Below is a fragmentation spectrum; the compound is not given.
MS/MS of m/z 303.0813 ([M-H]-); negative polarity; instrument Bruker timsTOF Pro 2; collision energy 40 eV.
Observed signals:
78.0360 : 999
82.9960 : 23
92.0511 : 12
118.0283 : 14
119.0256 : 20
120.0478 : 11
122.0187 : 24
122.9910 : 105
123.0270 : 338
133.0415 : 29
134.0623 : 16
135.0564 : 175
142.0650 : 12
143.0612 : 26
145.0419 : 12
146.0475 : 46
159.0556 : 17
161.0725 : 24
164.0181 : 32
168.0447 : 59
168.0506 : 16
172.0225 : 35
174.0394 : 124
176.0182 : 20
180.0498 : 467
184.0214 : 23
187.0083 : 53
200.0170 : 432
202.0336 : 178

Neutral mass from [M-H]-: 303.0813 + 1.0073 = 304.0886 Da.
Elemental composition C15H16N2O3S (+1.4 ppm, RDBE 9), picked from 60 formulas within 10 ppm.
So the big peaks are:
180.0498 C9H10NOS-, loss of C6H5NO2
164.0181 C8H6NOS-, loss of C7H9NO2
146.0475 C8H6N2O-, loss of C7H9O2S
135.0564 C7H7N2O-, loss of C8H8O2S
123.0270 C7H7S-, loss of C8H8N2O3
78.0360 C5H4N-, loss of C10H11NO3S
Cleaved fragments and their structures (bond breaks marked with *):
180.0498 *C(=O)N(C)C(C)Cc1ccsc1
135.0564 *c1ccc(C(=O)N(*)C)cn1
123.0270 *C(C)Cc1ccsc1
78.0360 *c1ccc(*)nc1
Structure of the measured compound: 5-{methyl[1-(thiophen-3-yl)propan-2-yl]carbamoyl}pyridine-2-carboxylic acid, C15H16N2O3S, CC(Cc1ccsc1)N(C)C(=O)c1ccc(C(=O)O)nc1.
